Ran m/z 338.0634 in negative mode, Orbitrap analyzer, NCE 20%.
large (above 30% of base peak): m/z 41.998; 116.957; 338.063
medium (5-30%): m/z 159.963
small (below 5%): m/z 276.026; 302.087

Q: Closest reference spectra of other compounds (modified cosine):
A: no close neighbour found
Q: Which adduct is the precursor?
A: [M-H]-
Q: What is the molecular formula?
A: C16H18ClNO3S
Q: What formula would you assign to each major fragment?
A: 302.087 C16H16NO3S-; 276.026 C14H11ClNOS-; 159.963 C5H3ClNOS-; 116.957 C4H2ClS-; 41.998 CNO-
Q: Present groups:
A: amide, alcohol, benzene ring, thiophene, aryl chloride
Q: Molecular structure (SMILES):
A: Cc1ccc(C(CNC(=O)c2ccc(Cl)s2)OCCO)cc1
